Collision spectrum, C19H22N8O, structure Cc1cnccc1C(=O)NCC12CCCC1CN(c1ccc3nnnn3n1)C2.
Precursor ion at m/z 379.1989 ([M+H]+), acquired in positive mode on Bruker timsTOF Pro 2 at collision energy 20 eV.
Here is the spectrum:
'120.045' '18' [C7H6NO+] | '160.113' '7' | '187.123' '7' [C12H15N2+] | '258.161' '100' [C15H20N3O+] | '296.177' '20' | '323.187' '27' | '351.194' '16' | '379.199' '62' [C19H23N8O+]
